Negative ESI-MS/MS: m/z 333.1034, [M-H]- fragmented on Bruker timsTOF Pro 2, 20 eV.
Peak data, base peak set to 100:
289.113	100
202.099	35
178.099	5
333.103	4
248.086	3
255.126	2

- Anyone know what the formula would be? C15H18N4O3S
- Fragment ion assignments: 289.113 C14H17N4OS-; 178.099 C9H12N3O-
- Which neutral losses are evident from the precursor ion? CO2 (carbon dioxide) to 289.113
- Structure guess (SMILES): O=C(O)c1csc(CCNC(=O)c2ccnn2C2CCCC2)n1
